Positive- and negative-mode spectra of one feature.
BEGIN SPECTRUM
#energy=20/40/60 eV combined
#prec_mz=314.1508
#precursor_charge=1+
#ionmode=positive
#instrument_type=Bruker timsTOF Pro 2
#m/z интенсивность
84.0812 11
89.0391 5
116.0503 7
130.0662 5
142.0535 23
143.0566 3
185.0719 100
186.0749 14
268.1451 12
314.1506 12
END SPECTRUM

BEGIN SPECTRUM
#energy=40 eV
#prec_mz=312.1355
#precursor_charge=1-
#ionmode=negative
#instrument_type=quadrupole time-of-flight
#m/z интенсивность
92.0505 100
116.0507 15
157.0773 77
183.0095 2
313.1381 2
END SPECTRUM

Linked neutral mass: 313.1435 from 314.1508 as [M+H]+; 313.1428 from 312.1355 as [M-H]-
{"formula": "C17H19N3O3", "fragments": "from the [M-H]- precursor, 157.0773 C10H9N2-, 92.0505 C6H6N-", "smiles": "Cc1cc(C(=O)N2CCCCC2C(=O)O)nn1-c1ccccc1", "name": "1-(5-methyl-1-phenyl-1H-pyrazole-3-carbonyl)piperidine-2-carboxylic acid"}
